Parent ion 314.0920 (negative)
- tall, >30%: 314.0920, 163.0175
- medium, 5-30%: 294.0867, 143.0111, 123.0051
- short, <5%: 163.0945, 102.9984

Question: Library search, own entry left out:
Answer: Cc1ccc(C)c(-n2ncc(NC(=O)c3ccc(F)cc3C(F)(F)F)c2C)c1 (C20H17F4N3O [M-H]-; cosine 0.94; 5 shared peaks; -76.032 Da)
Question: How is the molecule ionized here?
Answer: [M-H]-
Question: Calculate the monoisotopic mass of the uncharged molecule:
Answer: 315.0995
Question: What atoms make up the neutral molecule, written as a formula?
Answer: C14H13F4N3O
Question: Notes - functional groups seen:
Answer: amide; benzene ring; pyrazole; trifluoromethyl; aryl fluoride
Question: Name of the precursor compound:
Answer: 4-fluoro-2-(trifluoromethyl)-N-(1,3,4-trimethyl-1H-pyrazol-5-yl)benzamide
Question: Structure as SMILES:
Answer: Cc1nn(C)c(NC(=O)c2ccc(F)cc2C(F)(F)F)c1C
Question: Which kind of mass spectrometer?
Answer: Bruker timsTOF Pro 2
Question: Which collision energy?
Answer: stepped 20/40/60 eV
Question: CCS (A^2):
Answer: 165.3
